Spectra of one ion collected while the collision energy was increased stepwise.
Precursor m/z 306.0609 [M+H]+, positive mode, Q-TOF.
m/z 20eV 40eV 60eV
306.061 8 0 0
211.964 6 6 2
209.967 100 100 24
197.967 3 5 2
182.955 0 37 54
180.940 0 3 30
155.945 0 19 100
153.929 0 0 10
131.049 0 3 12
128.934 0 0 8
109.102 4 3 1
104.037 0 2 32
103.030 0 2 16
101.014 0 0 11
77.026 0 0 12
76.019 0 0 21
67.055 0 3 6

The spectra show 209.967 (C7H5BrN3+) as the strongest signal at low energy, with 155.945 (C5H3BrN+) taking its place at high energy.
Which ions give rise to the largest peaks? 209.967 C7H5BrN3+, 182.955 C6H4BrN2+, 180.940 C6H2BrN2+, 155.945 C5H3BrN+, 131.049 C7H5N3+, 104.037 C6H4N2+, 103.030 C6H3N2+, 101.014 C6HN2+. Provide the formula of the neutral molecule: C14H16BrN3. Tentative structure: N#Cc1cc(Br)cnc1N1CCC12CCCCC2.
